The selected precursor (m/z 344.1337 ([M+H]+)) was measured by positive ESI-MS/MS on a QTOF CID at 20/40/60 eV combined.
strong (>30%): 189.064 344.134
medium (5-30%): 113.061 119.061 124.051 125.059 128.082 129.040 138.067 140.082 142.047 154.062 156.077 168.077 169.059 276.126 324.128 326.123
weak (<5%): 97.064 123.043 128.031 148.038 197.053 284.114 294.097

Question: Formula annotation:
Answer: C14H16F3N5O2
Question: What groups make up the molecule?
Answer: amide, methoxy, pyrazole, trifluoromethyl
Question: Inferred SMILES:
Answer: COc1cc(NC(=O)Cn2nc(C(F)(F)F)c3c2CCC3)nn1C
